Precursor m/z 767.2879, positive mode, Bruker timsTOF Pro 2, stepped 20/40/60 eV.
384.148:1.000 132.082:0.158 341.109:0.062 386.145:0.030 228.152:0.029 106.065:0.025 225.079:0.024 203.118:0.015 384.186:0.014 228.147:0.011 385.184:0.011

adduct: [2M+H]+
formula: C21H22ClN3O2
fragments: 384.148 C21H23ClN3O2+, 132.082 C9H10N+
groups: amide, lactam, tertiary amine, benzene ring, piperazine, aryl chloride
smiles: O=C1Nc2ccccc2CCC1N1CCN(C(=O)c2cccc(Cl)c2)CC1
